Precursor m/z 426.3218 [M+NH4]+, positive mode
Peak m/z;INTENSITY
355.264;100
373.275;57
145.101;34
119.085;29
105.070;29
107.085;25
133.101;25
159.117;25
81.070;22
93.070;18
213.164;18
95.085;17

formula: C24H40O5
fragments: 373.275 C24H37O3+; 355.264 C24H35O2+; 145.101 C11H13+; 119.085 C9H11+; 105.070 C8H9+
class: Steroids and steroid derivatives / Bile acids, alcohols and derivatives
np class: Terpenoids / Steroids / Cholane steroids
smiles: CC(CCC(=O)O)C1CCC2C3C(O)CC4CC(O)CCC4(C)C3CC(O)C12C
reported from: Homo sapiens, Caenorhabditis elegans
instrument: Orbitrap ID-X
collision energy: stepped or merged NCE 15/20/60
